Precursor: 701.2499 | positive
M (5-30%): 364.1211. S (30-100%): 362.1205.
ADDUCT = [2M+Na]+
FORMULA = C17H22FNO3S
RDBE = 7
INSTRUMENT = Bruker timsTOF Pro 2
COLLISION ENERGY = 40 eV
CCS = 252.4
